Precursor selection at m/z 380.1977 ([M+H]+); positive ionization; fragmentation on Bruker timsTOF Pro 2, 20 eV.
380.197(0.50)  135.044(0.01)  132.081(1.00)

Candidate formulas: C13H27FN7O3P (+1.9 ppm), C22H25N3O3 (+2.2 ppm), C12H26FN9O2S (-2.6 ppm), C19H29ClF3NO (+3.8 ppm); 58 CHNOPSFCl formulas within 10 ppm
Identify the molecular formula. C22H25N3O3
SMILES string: COc1cccc(C(=O)N2CCN(C(=O)CN3CCc4ccccc43)CC2)c1
